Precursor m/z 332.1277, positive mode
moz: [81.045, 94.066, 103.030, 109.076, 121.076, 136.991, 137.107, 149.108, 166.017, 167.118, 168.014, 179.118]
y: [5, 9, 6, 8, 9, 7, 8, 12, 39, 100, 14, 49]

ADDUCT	[M+H]+
NEUTRAL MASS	331.1200
FORMULA	C16H18ClN5O
PRECURSOR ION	C16H19ClN5O+
FRAGMENTS	179.118 C10H15N2O+; 167.118 C9H15N2O+; 166.017 C7H5ClN3+; 149.108 C9H13N2+; 121.076 C7H9N2+
GROUPS	nitrile; pyridine; pyrazole; aryl chloride
SMILES	CCn1cc(C2OCCC2CNc2ncc(C#N)cc2Cl)cn1
INSTRUMENT	Bruker timsTOF Pro 2
COLLISION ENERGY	20/40/60 eV combined
CCS	179.3
